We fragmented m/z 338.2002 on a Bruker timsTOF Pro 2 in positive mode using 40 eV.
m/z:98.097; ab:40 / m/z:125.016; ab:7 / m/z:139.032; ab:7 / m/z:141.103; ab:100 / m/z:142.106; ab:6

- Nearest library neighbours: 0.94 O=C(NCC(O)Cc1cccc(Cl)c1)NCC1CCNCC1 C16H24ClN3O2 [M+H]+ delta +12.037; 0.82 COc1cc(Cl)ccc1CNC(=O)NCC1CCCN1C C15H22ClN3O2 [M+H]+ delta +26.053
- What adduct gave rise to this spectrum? [M+H]+
- Which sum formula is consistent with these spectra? C18H28ClN3O
- Which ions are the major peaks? 141.103 C7H13N2O+, 125.016 C7H6Cl+, 98.097 C6H12N+
- For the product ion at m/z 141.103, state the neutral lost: C11H16ClN
- Structurally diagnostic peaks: 125.016 = chlorobenzyl
- Assigned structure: CC(C)(CNC(=O)NCC1CCNCC1)Cc1cccc(Cl)c1
